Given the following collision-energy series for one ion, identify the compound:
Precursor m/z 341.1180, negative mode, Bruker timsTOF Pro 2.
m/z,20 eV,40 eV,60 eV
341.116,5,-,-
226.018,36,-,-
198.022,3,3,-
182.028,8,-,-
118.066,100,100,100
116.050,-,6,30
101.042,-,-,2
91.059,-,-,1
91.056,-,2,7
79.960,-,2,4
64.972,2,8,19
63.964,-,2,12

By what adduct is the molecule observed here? [M-H]-
Chemical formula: C15H22N2O5S
Give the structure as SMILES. c1ccccc1CC(NS(=O)(=O)N1CCC(OC)CC1)C(=O)O
